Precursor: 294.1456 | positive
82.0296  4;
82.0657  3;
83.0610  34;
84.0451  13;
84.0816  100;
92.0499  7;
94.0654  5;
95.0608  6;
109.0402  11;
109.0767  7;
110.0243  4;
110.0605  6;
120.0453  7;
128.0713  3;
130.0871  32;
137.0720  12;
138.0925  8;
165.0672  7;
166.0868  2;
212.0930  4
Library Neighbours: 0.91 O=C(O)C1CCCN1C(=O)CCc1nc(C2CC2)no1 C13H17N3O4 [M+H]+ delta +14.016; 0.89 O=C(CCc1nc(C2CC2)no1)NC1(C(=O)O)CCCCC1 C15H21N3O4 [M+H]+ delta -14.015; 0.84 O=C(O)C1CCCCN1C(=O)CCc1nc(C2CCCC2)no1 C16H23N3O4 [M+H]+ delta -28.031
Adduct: [M+H]+
Candidate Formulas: C14H19N3O4 (+2.6 ppm), C17H18F3N (-2.8 ppm), C15H20FN3S (+7.3 ppm), C14H22ClF2NO (+8.6 ppm); 21 CHNOPSFCl formulas within 10 ppm
Formula: C14H19N3O4
Smiles: O=C(O)C1CCCCN1C(=O)CCc1nc(C2CC2)no1
Instrument: Bruker timsTOF Pro 2
Collision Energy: 40 eV
Ccs: 167.5
